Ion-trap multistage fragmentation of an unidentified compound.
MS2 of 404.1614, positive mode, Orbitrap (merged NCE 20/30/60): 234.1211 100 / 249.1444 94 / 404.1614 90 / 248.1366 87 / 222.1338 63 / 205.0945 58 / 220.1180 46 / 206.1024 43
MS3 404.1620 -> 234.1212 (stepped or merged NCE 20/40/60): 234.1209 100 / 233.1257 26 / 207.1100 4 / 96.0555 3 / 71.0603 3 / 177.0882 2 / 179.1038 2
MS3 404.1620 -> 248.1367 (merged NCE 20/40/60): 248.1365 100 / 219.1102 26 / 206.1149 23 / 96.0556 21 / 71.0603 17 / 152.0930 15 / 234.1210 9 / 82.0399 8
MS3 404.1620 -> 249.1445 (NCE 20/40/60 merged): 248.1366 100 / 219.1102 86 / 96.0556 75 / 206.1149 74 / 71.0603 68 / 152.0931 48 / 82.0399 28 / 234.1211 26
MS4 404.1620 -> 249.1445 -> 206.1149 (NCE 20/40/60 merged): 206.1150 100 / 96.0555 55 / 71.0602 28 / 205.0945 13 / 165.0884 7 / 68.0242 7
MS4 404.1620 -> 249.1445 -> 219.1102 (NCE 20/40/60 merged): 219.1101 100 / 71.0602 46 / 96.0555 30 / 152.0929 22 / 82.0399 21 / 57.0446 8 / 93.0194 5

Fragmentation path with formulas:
C16H22N9O2S+ -(C8H10O2S)-> C8H12N9+
C16H22N9O2S+ -(C7H8O2S)-> C9H14N9+
C16H22N9O2S+ -(C7H7O2S)-> C9H15N9+ -(CH3N2)-> C8H12N7+
C16H22N9O2S+ -(C7H7O2S)-> C9H15N9+ -(CH4N)-> C8H11N8+
Q: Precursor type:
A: [M+H]+
Q: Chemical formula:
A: C16H21N9O2S
Q: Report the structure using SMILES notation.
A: Cc1ccc(S(=O)(=O)N(c2nc(N(C)C)nc(N(C)C)n2)n2cnnc2)cc1
